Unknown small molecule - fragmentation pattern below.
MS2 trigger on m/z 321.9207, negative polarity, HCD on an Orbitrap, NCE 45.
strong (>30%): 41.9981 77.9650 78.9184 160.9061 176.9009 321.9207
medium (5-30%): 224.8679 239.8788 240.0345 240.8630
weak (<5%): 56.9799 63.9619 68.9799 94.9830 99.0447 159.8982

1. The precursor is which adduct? [M-H]-
2. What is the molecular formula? C9H10BrNO3S2
3. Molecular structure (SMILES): CC1(C(=O)NS(=O)(=O)c2cc(Br)cs2)CC1
